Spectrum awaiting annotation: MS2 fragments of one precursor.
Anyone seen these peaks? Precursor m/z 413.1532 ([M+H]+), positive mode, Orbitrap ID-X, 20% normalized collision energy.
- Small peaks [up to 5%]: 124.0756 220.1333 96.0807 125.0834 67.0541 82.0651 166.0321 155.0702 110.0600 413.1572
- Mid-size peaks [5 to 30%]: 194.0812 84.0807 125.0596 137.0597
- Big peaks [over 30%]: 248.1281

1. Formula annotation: C22H24N2O4S
2. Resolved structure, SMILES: COc1ccccc1OCC(=O)N1CCC(Oc2nc3c(C)cccc3s2)CC1
